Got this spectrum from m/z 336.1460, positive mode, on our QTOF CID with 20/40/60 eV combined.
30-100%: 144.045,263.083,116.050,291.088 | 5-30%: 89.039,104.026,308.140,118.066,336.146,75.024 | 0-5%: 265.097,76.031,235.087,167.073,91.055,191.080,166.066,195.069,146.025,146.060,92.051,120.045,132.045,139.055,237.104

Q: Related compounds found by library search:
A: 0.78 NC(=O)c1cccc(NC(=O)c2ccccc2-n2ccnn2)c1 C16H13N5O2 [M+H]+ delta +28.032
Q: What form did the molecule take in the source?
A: [M+H]+
Q: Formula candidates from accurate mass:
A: C12H22ClF4N3O (-0.1 ppm), C9H19FN9O2P (+1.2 ppm), C18H17N5O2 (+1.5 ppm); 48 CHNOPSFCl formulas within 10 ppm
Q: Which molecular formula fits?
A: C18H17N5O2
Q: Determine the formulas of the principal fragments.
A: 291.088 C16H11N4O2+; 265.097 C16H13N2O2+; 144.045 C9H6NO+; 118.066 C8H8N+; 116.050 C8H6N+; 89.039 C7H5+; 76.031 C6H4+; 75.024 C6H3+
Q: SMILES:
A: CCNC(=O)c1cccc(NC(=O)c2ccc(-n3ccnn3)cc2)c1
